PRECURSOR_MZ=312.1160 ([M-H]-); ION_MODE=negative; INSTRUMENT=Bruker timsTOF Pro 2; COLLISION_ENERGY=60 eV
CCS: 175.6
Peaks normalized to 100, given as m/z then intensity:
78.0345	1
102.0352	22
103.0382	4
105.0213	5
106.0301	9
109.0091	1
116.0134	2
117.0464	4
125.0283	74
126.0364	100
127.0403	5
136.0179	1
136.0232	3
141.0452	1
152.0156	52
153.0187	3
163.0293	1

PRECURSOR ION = C17H15FN3O2-
FORMULA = C17H16FN3O2
GROUPS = amide; aniline nitrogen; nitrile; benzene ring; aryl fluoride
SMILES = CCOc1cc(F)ccc1NC(=O)CNc1ccc(C#N)cc1
